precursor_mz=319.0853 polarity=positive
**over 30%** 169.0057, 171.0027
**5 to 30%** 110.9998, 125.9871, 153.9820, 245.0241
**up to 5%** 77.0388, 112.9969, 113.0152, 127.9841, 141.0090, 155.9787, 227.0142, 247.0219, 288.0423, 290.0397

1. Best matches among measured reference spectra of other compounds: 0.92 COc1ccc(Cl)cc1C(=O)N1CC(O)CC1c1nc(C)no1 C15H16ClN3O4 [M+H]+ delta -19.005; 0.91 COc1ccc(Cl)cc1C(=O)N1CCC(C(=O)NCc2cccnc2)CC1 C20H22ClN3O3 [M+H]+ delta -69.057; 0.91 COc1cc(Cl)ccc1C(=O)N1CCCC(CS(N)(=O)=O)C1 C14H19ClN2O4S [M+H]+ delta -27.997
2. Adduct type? [M+H]+
3. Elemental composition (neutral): C16H15ClN2O3
4. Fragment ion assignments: 288.0423 C15H11ClNO3+, 169.0057 C8H6ClO2+, 153.9820 C7H3ClO2+, 125.9871 C6H3ClO+, 110.9998 C6H4Cl+, 77.0388 C6H5+
5. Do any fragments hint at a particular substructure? 77.0388 = phenyl
6. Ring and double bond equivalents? 10
7. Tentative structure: CNC(=O)c1cccc(NC(=O)c2cc(Cl)ccc2OC)c1
8. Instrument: Bruker timsTOF Pro 2
9. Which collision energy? 40 eV
10. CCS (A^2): 179.4
